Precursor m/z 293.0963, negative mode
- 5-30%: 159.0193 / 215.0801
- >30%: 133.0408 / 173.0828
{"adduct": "[M-H]-", "candidate_formulas": "C14H18N2O3S (-0.8 ppm), C17H14F4 (+1.4 ppm), C14H15F5O (-2.5 ppm), C14H15FN2O4 (+6.8 ppm); 38 CHNOPSFCl formulas within 10 ppm", "formula": "C14H18N2O3S", "smiles": "CS(C)(=O)=NC(=O)c1ccc(NC(=O)C2CC2C)cc1", "instrument": "Bruker timsTOF Pro 2", "collision_energy": "40 eV", "ccs": "180.3"}
